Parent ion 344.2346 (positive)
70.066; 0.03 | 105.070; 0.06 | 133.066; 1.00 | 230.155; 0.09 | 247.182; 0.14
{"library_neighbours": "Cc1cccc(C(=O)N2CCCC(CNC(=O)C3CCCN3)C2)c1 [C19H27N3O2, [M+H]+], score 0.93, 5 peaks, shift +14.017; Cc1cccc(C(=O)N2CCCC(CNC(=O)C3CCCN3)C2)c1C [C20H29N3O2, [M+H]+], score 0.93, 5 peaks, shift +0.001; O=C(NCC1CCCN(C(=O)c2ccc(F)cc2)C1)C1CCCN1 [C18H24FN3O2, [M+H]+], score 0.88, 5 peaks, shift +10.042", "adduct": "[M+H]+", "formula": "C20H29N3O2", "diagnostic_ions": "70.066 = pyrrolinium (proline/pyrrolidine immonium)", "smiles": "CCc1ccc(C(=O)N2CCCC(CNC(=O)C3CCCN3)C2)cc1", "name": "N-{[1-(4-ethylbenzoyl)piperidin-3-yl]methyl}pyrrolidine-2-carboxamide", "instrument": "Bruker timsTOF Pro 2", "collision_energy": "40 eV", "ccs": "184.5"}
